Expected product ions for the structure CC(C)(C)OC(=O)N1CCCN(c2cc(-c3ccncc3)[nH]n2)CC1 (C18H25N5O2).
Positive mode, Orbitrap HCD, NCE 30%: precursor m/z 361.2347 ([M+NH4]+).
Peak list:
high [over 30%]: 249.1710; 58.0650 | mid [5 to 30%]: 168.1131; 81.0333 | low [up to 5%]: 361.2346; 97.0758
